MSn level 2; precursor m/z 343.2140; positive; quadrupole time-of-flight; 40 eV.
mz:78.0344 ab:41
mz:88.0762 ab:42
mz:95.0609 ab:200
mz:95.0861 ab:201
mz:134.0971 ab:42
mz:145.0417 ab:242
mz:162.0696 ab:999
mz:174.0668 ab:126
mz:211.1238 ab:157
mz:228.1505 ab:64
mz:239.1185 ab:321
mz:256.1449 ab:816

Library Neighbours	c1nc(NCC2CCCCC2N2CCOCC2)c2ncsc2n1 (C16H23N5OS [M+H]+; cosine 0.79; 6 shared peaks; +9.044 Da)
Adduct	[M+H]+
Formula	C19H26N4O2
Fragments	256.1449 C15H18N3O+; 239.1185 C15H15N2O+; 174.0668 C9H8N3O+; 145.0417 C8H5N2O+; 95.0861 C7H11+
Smiles	C1CCCC(CNc2cc(=O)n3ccccc3n2)(N2CCOCC2)C1
